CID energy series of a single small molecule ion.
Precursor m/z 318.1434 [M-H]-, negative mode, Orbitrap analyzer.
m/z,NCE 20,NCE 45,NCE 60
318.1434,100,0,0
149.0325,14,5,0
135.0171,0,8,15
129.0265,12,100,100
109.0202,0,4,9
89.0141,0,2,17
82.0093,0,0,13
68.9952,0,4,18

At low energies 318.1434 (C14H19F3N3O2-) dominates the spectrum; 129.0265 (C5H3F2N2-) does so at high energies.
1. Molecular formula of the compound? C14H20F3N3O2
2. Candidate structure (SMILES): CC1(C)CC(NC(=O)Cn2ccc(C(F)(F)F)n2)C(C)(C)O1
